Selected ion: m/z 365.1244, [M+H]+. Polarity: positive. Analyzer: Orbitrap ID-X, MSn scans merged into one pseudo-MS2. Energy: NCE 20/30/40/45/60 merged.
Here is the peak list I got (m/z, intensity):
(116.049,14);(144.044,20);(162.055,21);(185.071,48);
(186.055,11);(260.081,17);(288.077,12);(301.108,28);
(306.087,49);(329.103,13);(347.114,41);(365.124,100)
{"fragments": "347.114 C19H15N4O3+, 329.103 C19H13N4O2+, 301.108 C18H13N4O+, 288.077 C17H10N3O2+", "formula": "C19H16N4O4", "rdbe": "14", "groups": "carboxylic acid; aniline nitrogen; benzene ring; pyrimidine", "smiles": "Cc1cc(Nc2ccccc2C(=O)O)nc(Nc2cccc(C(=O)O)c2)n1"}
